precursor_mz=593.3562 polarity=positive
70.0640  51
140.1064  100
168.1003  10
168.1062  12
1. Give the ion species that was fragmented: [2M+H]+
2. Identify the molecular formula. C15H24N2O4
3. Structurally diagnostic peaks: 70.0640 = pyrrolinium (proline/pyrrolidine immonium)
4. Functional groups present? carboxylic acid, amide, piperidine, pyrrolidine
5. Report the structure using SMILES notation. C(CC)C(=O)N1CCCC1C(=O)N1CCCC(C(=O)O)C1
6. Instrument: Bruker timsTOF Pro 2
7. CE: 60 eV
8. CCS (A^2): 228.0
